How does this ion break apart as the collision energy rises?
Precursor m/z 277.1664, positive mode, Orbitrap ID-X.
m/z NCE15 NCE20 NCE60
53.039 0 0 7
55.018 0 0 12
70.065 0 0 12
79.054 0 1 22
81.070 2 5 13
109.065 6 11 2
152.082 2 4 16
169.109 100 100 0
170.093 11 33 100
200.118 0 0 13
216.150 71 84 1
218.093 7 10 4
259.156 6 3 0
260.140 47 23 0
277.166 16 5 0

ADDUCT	[M+H]+
FRAGMENTS	260.140 C14H18N3O2+; 218.093 C11H12N3O2+; 216.150 C13H18N3+; 200.118 C12H14N3+; 169.109 C7H13N4O+; 152.082 C7H10N3O+; 109.065 C7H9O+; 81.070 C6H9+
FORMULA	C14H20N4O2
SMILES	CC#CCCCC(=O)Nc1c(C(N)=O)n[nH]c1C(C)C
